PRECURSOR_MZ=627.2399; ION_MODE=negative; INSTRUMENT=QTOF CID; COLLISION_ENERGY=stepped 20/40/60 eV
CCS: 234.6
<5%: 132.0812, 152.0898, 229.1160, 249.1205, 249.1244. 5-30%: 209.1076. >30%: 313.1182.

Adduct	[2M-H]-
Formula	C15H17F3N2O2
Smiles	O=C(O)c1cccnc1N1CCC(C(F)(F)F)C2(CCC2)C1
Name	2-[9-(trifluoromethyl)-6-azaspiro[3.5]nonan-6-yl]pyridine-3-carboxylic acid
